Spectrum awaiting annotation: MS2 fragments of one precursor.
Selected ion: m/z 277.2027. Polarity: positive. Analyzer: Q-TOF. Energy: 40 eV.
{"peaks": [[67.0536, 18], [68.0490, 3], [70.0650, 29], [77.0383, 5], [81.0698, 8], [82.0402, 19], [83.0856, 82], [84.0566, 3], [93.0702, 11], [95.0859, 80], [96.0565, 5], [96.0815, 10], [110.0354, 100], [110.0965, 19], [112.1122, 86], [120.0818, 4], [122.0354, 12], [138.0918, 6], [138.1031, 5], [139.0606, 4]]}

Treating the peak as [M+H-CH3OH]+ leaves a neutral of 277.2027 + 31.0189 = 308.2216 Da.
Formula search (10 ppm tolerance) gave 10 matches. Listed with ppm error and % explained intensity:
C16H28N4O2 +1.3 ppm, 100%
C14H33N2O3P -4.0 ppm, 94%
C9H25FN10O +6.3 ppm, 75%
Fragment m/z 139.0606 (C5H7N4O+) is derivable from C16H28N4O2 only; C14H33N2O3P lacks the atoms for it.
Formula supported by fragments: C16H28N4O2, +1.3 ppm, RDBE 5.
Sub-formulas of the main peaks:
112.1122 C7H14N+, loss of C8H11N3O
110.0965 C7H12N+, loss of C8H13N3O
110.0354 C4H4N3O+, loss of C11H21N
95.0859 C7H11+, loss of C8H14N4O
83.0856 C6H11+, loss of C9H14N4O
82.0402 C3H4N3+, loss of C12H21NO
70.0650 C4H8N+, loss of C11H17N3O
Note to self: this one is COC1(C)CCCN(C(=O)Nc2cnn(C(C)(C)C)c2)CC1, C16H28N4O2.
